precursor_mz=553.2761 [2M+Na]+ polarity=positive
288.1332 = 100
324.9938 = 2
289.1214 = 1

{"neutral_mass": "265.1426", "formula": "C13H19N3O3", "instrument": "Bruker timsTOF Pro 2", "collision_energy": "40 eV", "ccs": "239.7"}
